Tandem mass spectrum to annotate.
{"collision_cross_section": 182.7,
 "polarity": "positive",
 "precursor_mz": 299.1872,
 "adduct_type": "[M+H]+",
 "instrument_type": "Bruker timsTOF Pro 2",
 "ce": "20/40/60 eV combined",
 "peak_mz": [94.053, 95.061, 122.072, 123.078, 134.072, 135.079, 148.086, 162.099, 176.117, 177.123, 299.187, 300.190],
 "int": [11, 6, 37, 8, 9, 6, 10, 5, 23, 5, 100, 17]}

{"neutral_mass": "298.1794", "precursor_ion": "C17H23N4O+", "fragments": "176.117 C10H14N3+; 148.086 C8H10N3+; 135.079 C9H11O+; 134.072 C7H8N3+; 122.072 C6H8N3+; 95.061 C5H7N2+; 94.053 C5H6N2+", "formula": "C17H22N4O", "rdbe": "9", "groups": "methoxy, aniline nitrogen, benzene ring, piperidine, pyrimidine", "name": "N-(3-methoxyphenyl)-1-(2-methylpyrimidin-4-yl)piperidin-4-amine", "smiles": "COc1cccc(NC2CCN(c3ccnc(C)n3)CC2)c1"}
